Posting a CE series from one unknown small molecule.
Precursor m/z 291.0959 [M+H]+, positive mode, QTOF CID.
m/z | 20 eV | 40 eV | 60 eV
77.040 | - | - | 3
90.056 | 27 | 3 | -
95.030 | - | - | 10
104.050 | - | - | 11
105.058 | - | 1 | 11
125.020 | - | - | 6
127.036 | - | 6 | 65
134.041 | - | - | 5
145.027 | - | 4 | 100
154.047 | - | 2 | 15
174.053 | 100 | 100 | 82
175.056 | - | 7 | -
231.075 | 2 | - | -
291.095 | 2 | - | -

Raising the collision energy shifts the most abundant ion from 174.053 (C8H7F3N+) to 145.027 (C7H4F3+).
FRAGMENTS: 174.053 C8H7F3N+; 145.027 C7H4F3+; 90.056 C3H8NO2+
FORMULA: C12H13F3N2O3
SMILES: COC(=O)CNC(=O)CNc1cccc(C(F)(F)F)c1
NAME: methyl 2-(2-{[3-(trifluoromethyl)phenyl]amino}acetamido)acetate
